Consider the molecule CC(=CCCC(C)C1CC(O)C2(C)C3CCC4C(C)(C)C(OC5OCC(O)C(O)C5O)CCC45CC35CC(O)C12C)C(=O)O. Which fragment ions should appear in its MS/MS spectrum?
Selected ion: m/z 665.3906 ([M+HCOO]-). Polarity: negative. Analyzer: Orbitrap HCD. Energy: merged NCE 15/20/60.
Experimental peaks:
Big peaks: m/z 59.013 [C2H3O2-], 101.024 [C4H5O3-], 619.383 [C35H55O9-]
Mid-size peaks: m/z 71.014 [C3H3O2-], 83.013 [C4H3O2-], 85.029 [C4H5O2-], 86.001 [C3H2O3-], 131.035 [C5H7O4-]
